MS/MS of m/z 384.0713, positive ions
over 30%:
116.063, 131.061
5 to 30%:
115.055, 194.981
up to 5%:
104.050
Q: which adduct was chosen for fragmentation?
[M+H]+
Candidate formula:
C19H18BrN3O
Which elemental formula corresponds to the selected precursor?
C19H19BrN3O+
Predicted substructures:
amide; benzene ring; imidazole; aryl bromide
Predicted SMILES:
CN(Cc1nc2ccccc2[nH]1)C(=O)C1(c2ccc(Br)cc2)CC1
Name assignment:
N-[(1H-1,3-benzodiazol-2-yl)methyl]-1-(4-bromophenyl)-N-methylcyclopropane-1-carboxamide
Instrument:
Bruker timsTOF Pro 2
Which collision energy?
40 eV
Collision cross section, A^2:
185.6
